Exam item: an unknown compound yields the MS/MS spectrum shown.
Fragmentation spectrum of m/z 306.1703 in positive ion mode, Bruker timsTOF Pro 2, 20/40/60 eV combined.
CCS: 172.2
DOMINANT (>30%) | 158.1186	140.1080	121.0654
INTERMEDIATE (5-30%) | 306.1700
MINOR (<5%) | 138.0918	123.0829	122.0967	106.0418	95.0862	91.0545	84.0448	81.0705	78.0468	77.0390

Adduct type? [M+H]+
Which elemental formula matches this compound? C17H23NO4
Propose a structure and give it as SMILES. C1CCN(C(=O)Cc2ccc(OC)cc2)C(CCC(=O)O)C1
